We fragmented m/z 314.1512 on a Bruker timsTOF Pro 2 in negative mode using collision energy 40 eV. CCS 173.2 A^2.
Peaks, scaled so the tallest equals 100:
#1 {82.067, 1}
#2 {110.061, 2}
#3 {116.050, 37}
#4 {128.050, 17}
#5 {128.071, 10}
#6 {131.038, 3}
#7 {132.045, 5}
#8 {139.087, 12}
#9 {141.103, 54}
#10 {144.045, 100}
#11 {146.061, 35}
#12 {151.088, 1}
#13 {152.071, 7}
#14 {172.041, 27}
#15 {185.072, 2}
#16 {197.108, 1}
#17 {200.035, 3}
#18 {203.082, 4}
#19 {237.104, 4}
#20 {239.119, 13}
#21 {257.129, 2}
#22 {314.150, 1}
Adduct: [M-H]-
Formula: C17H21N3O3
Smiles: C(=O)(NC)C1CCCCN1C(=O)CC1C(=O)Nc2ccccc21
